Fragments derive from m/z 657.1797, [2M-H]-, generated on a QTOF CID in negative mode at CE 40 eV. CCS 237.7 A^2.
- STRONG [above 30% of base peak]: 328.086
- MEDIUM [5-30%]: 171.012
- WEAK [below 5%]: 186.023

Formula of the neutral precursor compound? C14H19NO6S
SMILES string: COc1ccccc1S(=O)(=O)NC(C(=O)O)C1CCOCC1
Structure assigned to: 2-(2-methoxybenzenesulfonamido)-2-(oxan-4-yl)acetic acid
